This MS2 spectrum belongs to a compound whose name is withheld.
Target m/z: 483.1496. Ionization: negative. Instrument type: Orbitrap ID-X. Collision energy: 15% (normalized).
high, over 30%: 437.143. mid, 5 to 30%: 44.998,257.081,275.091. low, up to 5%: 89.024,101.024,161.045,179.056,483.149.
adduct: [M+HCOO]-
formula: C21H26O10
groups: phenol, alcohol, glycoside, benzene ring
name: Monnieriside g
smiles: Cc1cc(=O)c2c(O)c3c(cc2o1)OC(C(C)(C)OC1OC(CO)C(O)C(O)C1O)C3
